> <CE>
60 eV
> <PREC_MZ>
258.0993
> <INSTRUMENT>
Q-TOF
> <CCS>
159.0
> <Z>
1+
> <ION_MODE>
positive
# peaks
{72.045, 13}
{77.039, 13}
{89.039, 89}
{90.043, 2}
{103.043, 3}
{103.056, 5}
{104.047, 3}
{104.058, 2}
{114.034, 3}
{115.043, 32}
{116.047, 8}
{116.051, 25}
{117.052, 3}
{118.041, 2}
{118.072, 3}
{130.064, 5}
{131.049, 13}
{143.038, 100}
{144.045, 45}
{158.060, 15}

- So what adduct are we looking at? [M+H]+
- Exact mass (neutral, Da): 257.0913
- Key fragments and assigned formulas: 89.039 C7H5+, 77.039 C6H5+, 72.045 C3H6NO+
- Fragment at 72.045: C3H6NO+
- Formula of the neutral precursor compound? C12H11N5O2
- Rings/DBs: 10
- Identify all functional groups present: amide; benzene ring; furan
- Deduced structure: CNC(=O)Cn1nnc(-c2cc3ccccc3o2)n1
